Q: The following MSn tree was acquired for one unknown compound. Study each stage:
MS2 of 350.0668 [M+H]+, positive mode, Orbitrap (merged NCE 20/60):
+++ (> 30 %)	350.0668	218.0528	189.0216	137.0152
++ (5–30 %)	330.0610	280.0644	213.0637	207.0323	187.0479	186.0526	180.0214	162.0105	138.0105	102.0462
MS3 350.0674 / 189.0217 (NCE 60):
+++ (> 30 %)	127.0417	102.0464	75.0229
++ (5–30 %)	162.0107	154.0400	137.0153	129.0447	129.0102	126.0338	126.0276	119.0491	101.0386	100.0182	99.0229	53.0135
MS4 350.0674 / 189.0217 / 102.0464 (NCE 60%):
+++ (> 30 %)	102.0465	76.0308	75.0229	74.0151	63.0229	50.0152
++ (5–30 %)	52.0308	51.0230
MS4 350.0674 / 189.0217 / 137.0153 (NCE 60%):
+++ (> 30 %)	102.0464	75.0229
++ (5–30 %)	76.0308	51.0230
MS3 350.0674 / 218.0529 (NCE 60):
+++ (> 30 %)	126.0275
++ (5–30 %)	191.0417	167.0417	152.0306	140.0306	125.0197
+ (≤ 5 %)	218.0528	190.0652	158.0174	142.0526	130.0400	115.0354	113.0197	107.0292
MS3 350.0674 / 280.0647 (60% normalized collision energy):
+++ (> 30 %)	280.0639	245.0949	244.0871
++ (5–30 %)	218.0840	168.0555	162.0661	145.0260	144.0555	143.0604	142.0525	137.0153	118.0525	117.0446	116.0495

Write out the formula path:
C17H12ClF3N3+, minus C7H6F3N gives C10H6ClN2+, minus C2N2 gives C8H6Cl+
C17H12ClF3N3+, minus C6H6ClF gives C11H6F2N3+
C17H12ClF3N3+, minus CHF3 gives C16H11ClN3+
Q: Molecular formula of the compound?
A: C17H11ClF3N3
Q: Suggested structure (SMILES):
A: FC(F)(F)c1ccc(Nc2nccc(-c3cccc(Cl)c3)n2)cc1
